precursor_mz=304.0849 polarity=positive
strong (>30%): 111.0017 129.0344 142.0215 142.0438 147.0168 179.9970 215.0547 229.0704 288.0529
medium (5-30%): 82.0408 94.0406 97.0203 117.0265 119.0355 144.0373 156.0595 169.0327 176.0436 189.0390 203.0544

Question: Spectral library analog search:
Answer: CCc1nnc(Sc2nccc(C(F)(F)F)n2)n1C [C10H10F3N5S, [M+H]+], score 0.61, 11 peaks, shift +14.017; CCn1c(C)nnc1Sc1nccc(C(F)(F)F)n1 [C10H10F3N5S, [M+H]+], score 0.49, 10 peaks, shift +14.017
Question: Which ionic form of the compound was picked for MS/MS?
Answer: [M+H]+
Question: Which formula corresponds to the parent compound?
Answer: C11H12F3N5S
Question: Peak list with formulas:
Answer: 288.0529 C10H9F3N5S+; 179.9970 C5H3F3N2S+; 147.0168 C5H2F3N2+; 142.0438 C5H8N3S+; 111.0017 C4H3N2S+
Question: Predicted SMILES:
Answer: CC(C)c1nnc(Sc2nccc(C(F)(F)F)n2)n1C
Question: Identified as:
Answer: 2-{[4-methyl-5-(propan-2-yl)-4H-1,2,4-triazol-3-yl]sulfanyl}-4-(trifluoromethyl)pyrimidine
Question: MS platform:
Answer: Bruker timsTOF Pro 2
Question: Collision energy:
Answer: 60 eV
Question: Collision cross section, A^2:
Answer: 159.2
